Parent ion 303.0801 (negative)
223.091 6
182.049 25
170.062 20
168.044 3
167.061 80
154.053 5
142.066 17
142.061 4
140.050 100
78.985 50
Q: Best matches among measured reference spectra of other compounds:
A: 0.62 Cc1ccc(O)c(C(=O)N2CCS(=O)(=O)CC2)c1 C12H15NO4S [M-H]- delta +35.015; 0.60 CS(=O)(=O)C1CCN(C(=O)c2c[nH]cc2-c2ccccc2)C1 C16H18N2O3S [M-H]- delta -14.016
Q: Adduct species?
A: [M-H]-
Q: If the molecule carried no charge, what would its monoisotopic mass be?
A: 304.0882
Q: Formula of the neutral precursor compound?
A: C15H16N2O3S
Q: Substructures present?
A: amide; sulfone; benzene ring
Q: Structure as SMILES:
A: CS(=O)(=O)C1CN(C(=O)c2c[nH]cc2-c2ccccc2)C1
Q: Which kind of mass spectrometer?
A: Bruker timsTOF Pro 2
Q: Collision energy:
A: 60 eV
Q: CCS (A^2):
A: 195.9
